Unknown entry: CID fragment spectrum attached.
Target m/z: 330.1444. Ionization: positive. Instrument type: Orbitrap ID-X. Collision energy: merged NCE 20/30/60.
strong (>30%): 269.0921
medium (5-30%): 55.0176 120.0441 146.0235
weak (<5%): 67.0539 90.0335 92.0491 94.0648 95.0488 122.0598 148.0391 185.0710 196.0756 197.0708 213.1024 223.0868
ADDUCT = [M+H]+
FORMULA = C17H19N3O4
SMILES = CON(C)C(=O)c1ccccc1NC(=O)c1noc2c1CCCC2
